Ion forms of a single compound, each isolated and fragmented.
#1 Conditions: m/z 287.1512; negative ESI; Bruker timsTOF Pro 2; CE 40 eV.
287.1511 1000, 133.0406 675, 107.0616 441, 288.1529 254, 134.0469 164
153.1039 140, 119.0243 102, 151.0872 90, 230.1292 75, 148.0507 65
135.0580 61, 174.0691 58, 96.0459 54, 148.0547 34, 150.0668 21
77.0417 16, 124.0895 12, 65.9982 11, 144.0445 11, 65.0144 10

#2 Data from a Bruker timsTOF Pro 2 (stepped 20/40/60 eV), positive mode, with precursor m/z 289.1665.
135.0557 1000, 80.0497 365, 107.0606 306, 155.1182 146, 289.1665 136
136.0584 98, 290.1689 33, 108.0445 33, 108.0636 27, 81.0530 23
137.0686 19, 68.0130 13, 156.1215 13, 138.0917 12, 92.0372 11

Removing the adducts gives 288.1585 from 287.1512 as [M-H]-, 288.1592 from 289.1665 as [M+H]+.
Neutral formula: C15H20N4O2
Identify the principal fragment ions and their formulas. from the [M-H]- precursor, 153.1039 C8H13N2O-, 151.0872 C8H11N2O-, 133.0406 C7H5N2O-, 119.0243 C6H3N2O-, 107.0616 C6H7N2-
Identify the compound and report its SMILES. N1(C)CC2C(CCCN2C(=O)c2c[nH]nc2C2CC2)C1=O
Assigned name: (4aR,7aS)-1-(3-cyclopropyl-1H-pyrazole-4-carbonyl)-6-methyl-octahydro-1H-pyrrolo[3,4-b]pyridin-5-one
